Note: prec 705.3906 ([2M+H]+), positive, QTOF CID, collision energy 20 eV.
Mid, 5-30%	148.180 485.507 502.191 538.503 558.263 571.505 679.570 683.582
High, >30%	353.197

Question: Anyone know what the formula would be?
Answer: C20H24N4O2
